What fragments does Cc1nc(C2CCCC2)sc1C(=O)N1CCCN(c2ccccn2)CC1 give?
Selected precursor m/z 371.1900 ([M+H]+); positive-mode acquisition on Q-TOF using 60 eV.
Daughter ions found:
70.9954 85
98.0062 193
122.0970 51
126.0019 23
166.0693 999
194.0643 266
CCS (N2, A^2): 189.9
